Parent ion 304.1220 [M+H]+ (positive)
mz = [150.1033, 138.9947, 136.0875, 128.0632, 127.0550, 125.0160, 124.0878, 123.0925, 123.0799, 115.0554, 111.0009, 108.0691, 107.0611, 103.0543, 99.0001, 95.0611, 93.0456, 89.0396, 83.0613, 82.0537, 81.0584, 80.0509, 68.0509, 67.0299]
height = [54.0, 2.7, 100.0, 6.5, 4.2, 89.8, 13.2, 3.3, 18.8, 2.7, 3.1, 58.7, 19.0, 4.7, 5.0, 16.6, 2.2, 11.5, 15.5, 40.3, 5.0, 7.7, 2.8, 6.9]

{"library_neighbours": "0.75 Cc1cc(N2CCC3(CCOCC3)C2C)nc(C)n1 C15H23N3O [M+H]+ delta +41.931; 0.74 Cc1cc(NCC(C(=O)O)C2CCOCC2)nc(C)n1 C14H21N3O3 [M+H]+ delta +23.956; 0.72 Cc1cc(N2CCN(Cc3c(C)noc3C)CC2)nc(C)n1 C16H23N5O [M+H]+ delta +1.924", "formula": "C16H18ClN3O", "fragments": "150.1033 C8H12N3+; 136.0875 C7H10N3+; 125.0160 C7H6Cl+; 124.0878 C6H10N3+; 108.0691 C6H8N2+; 107.0611 C6H7N2+; 95.0611 C5H7N2+; 89.0396 C7H5+", "groups": "alcohol, benzene ring, pyrrolidine, pyrimidine, aryl chloride", "smiles": "Cc1cc(N2CCC(O)C2c2ccc(Cl)cc2)nc(C)n1", "name": "rac-(2R,3R)-2-(4-chlorophenyl)-1-(2,6-dimethylpyrimidin-4-yl)pyrrolidin-3-ol", "instrument": "Bruker timsTOF Pro 2", "collision_energy": "60 eV"}
